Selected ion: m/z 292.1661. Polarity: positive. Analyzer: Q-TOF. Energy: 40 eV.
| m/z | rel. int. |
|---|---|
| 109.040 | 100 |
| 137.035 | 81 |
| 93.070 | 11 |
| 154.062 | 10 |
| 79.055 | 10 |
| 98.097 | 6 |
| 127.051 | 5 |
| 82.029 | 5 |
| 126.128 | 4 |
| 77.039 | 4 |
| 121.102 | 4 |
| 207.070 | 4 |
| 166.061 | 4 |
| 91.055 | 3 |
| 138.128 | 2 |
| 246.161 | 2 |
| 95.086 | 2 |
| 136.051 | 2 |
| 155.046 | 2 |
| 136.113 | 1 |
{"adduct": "[M+H]+", "neutral_mass": "291.1583", "formula": "C15H21N3O3", "rdbe": "7", "smiles": "COc1cnc(C(=O)N2CCC(O)C3CCCCC32)nc1"}
